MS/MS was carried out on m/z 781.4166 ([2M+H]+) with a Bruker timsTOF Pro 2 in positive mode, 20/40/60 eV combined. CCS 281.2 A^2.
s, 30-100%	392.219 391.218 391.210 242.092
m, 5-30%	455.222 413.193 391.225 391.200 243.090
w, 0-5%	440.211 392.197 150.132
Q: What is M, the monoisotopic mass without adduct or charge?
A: 390.2056
Q: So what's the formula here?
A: C23H26N4O2
Q: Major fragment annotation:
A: 242.092 C13H12N3O2+
Q: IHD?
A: 13
Q: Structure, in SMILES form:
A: Cc1nc(-c2cccnc2)[nH]c(=O)c1CCC(=O)N(C)c1ccc(C(C)C)cc1
